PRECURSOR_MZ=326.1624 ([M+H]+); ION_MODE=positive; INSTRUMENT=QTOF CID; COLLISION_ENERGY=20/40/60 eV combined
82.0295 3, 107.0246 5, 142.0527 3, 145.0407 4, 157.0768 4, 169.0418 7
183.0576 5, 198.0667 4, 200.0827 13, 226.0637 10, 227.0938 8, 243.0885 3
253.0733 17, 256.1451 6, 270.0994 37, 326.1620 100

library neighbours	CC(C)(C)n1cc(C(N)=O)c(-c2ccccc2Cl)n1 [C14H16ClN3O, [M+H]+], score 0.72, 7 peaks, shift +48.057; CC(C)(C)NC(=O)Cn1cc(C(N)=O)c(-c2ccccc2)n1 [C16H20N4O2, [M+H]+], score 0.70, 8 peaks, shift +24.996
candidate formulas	C14H20FN5O3 (+0.3 ppm), C17H19N5O2 (+3.8 ppm), C13H24FNO7 (+4.4 ppm), C14H20F5N3 (-8.0 ppm); 28 CHNOPSFCl formulas within 10 ppm
formula	C17H19N5O2
precursor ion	C17H20N5O2+
smiles	CCC(C)NC(=O)c1ccc(Nc2ncnc3onc(C)c23)cc1
name	N-(butan-2-yl)-4-({3-methyl-[1,2]oxazolo[5,4-d]pyrimidin-4-yl}amino)benzamide
